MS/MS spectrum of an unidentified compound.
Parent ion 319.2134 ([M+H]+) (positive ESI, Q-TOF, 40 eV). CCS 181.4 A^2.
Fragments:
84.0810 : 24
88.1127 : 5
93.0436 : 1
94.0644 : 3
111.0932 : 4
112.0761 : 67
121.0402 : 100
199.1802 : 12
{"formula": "C17H26N4O2", "smiles": "CC(C)C(C)NC(=O)C1CCN(C(=O)Nc2ccncc2)CC1"}
